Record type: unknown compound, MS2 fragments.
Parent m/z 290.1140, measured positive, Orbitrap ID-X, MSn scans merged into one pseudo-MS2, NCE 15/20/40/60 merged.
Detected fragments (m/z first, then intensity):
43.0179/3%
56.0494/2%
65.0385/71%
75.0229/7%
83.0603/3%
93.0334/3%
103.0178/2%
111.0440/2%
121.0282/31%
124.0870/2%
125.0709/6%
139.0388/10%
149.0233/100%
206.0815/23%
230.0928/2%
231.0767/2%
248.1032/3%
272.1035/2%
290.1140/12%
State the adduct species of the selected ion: [M+H]+. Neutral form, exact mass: 289.1063. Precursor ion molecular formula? C14H16N3O4+. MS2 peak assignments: 206.0815 C11H12NO3+, 149.0233 C8H5O3+, 125.0709 C6H9N2O+, 121.0282 C7H5O2+, 75.0229 C6H3+. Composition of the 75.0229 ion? C6H3+. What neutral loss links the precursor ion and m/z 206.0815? C3H4N2O. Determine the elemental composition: C14H15N3O4. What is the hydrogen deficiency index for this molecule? 9. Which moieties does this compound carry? carboxylic acid; amide; benzene ring. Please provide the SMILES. CCC(NC(=O)c1cccc(C(=O)O)c1)c1noc(C)n1.
